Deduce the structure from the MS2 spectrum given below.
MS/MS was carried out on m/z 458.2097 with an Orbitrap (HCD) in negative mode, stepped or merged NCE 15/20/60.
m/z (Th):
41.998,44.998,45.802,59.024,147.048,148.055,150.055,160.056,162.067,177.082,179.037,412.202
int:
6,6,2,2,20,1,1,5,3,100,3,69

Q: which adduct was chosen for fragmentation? [M+HCOO]-
Elemental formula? C23H28FN3O3
Deduced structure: c1(OC)ccc(C(NC(=O)NCCc2c[nH]c3ccc(F)cc23)C(C)C)cc1OC
Which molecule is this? 1-[1-(3,4-dimethoxyphenyl)-2-methylpropyl]-3-[2-(5-fluoro-1H-indol-3-yl)ethyl]urea
